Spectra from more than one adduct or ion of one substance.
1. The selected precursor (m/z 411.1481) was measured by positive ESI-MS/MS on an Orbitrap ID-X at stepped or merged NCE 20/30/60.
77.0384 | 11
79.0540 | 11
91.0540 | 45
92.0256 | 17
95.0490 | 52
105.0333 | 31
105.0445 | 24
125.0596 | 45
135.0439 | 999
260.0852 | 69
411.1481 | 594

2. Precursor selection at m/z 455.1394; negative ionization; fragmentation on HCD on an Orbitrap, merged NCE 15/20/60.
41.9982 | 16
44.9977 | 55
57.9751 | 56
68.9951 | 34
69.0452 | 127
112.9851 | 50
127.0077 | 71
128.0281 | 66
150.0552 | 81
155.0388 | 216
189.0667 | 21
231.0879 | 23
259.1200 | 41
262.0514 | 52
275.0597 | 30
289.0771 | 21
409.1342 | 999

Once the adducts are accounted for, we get 410.1408 from 411.1481 as [M+H]+; 410.1412 from 455.1394 as [M+HCOO]-.
1. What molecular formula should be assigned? C21H22N4O3S
2. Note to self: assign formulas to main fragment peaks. from the [M+H]+ precursor, 260.0852 C13H14N3OS+; 135.0439 C8H7O2+; 105.0333 C7H5O+; 95.0490 C6H7O+; 91.0540 C7H7+
3. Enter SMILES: CCn1c(CNC(=O)c2ccc(OC)cc2)nnc1SCC(=O)c1ccccc1
